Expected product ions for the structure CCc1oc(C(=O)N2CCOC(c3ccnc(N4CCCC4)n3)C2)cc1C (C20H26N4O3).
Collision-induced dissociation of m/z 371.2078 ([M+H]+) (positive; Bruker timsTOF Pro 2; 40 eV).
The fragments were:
big peaks, > 30 % | 137.061 [C8H9O2+] / 180.103 [C10H14NO2+] / 192.114 [C10H14N3O+]
mid-size peaks, 5–30 % | 150.067 [C7H8N3O+] / 190.098 [C10H12N3O+] / 261.135 [C13H17N4O2+]
small peaks, ≤ 5 % | 136.076 [C8H10NO+] / 164.118 [C9H14N3+] / 233.140 [C12H17N4O+]
Ion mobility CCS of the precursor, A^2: 195.3
